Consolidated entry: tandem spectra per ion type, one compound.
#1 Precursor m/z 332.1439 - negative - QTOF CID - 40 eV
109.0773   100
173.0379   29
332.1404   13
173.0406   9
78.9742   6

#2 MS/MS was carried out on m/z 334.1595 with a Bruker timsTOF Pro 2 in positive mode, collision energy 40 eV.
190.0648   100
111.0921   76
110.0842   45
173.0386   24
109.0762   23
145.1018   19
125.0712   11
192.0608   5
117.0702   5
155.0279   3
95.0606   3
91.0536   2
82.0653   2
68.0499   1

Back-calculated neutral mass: 333.1512 from 332.1439 as [M-H]-; 333.1522 from 334.1595 as [M+H]+.
Q: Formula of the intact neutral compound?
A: C17H23N3O2S
Q: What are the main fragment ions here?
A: from the [M+H]+ precursor, 145.1018 C11H13+; 117.0702 C9H9+; 111.0921 C6H11N2+; 110.0842 C6H10N2+; 109.0762 C6H9N2+
Q: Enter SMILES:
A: Cc1nn(C)c(C)c1S(=O)(=O)NC1CC(C)(C)c2ccccc21
